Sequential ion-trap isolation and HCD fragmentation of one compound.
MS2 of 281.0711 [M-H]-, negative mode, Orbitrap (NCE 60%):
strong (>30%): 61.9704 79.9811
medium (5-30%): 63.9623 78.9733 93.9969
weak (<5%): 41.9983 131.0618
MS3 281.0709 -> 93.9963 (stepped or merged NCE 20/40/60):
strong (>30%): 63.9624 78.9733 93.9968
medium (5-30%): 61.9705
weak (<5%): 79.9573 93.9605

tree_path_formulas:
C11H13N4O3S- -(C10H9N3O)-> CH4NO2S-
formula	C11H14N4O3S
smiles	Cc1c(C(=O)NCCS(N)(=O)=O)ccc2cncn12
